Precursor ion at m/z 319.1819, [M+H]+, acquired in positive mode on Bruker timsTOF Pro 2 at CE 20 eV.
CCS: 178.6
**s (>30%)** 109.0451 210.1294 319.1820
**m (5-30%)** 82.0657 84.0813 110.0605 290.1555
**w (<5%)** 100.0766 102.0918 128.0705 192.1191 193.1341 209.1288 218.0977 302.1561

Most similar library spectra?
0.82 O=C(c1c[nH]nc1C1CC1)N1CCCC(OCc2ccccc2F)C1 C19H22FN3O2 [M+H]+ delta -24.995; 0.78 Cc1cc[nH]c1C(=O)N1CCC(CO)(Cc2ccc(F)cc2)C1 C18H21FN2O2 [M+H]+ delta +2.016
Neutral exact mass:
318.1744
Give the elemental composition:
C18H23FN2O2
Give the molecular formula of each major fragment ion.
210.1294 C12H17FNO+, 110.0605 C6H8NO+, 109.0451 C7H6F+, 84.0813 C5H10N+, 82.0657 C5H8N+
Can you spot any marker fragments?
109.0451 = fluorobenzyl; 84.0813 = tetrahydropyridinium (piperidine type)
Compute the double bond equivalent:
8
Detected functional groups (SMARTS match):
amide, secondary amine, benzene ring, piperidine, pyrrolidine, aryl fluoride
Structure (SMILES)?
O=C(C1C2CNCC21)N1CCC(OCc2ccc(F)cc2)CC1
